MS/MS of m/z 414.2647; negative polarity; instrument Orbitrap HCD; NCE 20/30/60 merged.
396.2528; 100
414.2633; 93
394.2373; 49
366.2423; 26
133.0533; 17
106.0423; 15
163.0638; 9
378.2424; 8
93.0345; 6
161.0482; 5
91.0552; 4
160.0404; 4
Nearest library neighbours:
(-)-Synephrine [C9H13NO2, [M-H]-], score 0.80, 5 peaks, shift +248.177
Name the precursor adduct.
[M-H]-
Monoisotopic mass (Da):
415.2723
Candidate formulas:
C15H35F2N7O4 (+0.3 ppm), C25H37NO4 (-0.7 ppm), C20H37F4NO3 (+2.5 ppm), C26H38FNS (+2.6 ppm), C16H36F3N7S (+3.6 ppm); 17 CHNOPSFCl formulas within 5 ppm
Give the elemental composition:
C25H37NO4
To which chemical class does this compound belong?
Benzenoids > Benzene and substituted derivatives > Benzyl alcohols
What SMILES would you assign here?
OCc1cc(C(O)CNCCCCCCOCCCCc2ccccc2)ccc1O
Which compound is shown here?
salmeterol
